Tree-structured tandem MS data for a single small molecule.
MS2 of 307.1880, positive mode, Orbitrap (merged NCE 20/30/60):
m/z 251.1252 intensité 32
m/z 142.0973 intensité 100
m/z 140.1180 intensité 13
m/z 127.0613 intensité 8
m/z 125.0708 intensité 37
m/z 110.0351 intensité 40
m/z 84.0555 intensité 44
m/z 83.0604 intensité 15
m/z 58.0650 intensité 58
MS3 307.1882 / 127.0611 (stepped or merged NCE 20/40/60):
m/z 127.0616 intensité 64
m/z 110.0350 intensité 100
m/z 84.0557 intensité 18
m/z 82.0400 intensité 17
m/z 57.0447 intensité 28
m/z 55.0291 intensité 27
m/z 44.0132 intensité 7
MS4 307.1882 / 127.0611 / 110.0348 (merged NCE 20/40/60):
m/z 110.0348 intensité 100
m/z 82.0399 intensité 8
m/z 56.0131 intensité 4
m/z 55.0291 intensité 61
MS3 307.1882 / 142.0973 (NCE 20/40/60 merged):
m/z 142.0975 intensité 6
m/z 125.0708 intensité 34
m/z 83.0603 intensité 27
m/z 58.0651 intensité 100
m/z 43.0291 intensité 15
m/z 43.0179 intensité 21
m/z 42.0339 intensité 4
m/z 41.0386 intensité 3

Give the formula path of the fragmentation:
C14H23N6O2+, minus C10H16N2O gives C4H7N4O+, minus H3N gives C4H4N3O+
C14H23N6O2+, minus C8H11N3O gives C6H12N3O+
{"adduct": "[M+H]+", "formula": "C14H22N6O2", "smiles": "Cc1nc(C(C)(C)NC(=O)Nc2cnn(C(C)(C)C)c2)no1"}
